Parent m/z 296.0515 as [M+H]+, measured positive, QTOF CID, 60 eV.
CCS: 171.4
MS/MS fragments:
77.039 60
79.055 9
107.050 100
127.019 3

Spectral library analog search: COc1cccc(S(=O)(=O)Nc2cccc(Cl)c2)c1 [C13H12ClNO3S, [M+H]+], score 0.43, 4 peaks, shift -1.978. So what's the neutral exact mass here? 295.0434. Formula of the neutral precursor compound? C14H14ClNO2S. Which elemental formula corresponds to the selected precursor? C14H15ClNO2S+. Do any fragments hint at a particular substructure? 77.039 = phenyl. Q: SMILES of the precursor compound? CS(=O)(=O)c1ccc(CNc2ccccc2Cl)cc1.
